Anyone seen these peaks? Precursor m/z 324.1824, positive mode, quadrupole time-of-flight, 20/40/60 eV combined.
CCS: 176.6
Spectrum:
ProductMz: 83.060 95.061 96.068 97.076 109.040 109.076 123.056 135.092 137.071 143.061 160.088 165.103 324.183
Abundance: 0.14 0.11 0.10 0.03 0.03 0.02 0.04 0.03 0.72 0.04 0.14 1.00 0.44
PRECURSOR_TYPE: [M+H]+. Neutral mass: 323.1746. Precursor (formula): C18H22N5O+. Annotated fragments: 165.103 C9H13N2O+; 160.088 C9H10N3+; 137.071 C7H9N2O+. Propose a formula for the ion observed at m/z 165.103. C9H13N2O+. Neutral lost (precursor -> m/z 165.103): C9H9N3. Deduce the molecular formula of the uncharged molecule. C18H21N5O. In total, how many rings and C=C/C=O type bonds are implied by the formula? 11. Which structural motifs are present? benzene ring; imidazole; pyrimidine. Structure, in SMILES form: Cc1cccc2c(NC3CCCOC3c3nccn3C)ncnc12.
